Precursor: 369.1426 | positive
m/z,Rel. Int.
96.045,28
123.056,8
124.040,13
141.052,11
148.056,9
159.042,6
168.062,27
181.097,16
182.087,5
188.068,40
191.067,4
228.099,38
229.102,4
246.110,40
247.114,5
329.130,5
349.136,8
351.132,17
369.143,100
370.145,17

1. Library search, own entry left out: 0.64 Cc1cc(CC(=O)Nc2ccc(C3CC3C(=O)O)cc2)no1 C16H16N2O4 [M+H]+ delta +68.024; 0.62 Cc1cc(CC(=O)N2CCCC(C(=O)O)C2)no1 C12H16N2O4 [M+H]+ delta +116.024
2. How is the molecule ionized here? [M+H]+
3. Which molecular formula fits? C18H19F3N2O3
4. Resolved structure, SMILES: Cc1cc(CC(=O)N2CC(c3cccc(C(F)(F)F)c3)OCC2C)no1
5. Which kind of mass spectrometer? Bruker timsTOF Pro 2
6. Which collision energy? stepped 20/40/60 eV
7. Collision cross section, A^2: 175.4
